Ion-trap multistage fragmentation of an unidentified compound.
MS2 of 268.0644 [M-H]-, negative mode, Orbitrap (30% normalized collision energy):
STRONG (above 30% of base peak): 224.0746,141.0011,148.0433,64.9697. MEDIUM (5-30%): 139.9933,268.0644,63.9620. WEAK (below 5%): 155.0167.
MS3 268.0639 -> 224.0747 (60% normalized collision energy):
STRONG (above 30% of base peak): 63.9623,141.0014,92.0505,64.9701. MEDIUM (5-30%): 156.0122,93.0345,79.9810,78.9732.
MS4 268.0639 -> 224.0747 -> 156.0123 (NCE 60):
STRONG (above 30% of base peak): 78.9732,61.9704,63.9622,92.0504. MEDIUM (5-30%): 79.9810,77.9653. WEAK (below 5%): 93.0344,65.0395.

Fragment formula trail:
C12H14NO4S- -(CO2)-> C11H14NO2S- -(C5H8)-> C6H6NO2S-
Which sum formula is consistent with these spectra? C12H15NO4S. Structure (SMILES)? O=C(O)c1ccc(S(=O)(=O)N2CCCCC2)cc1.
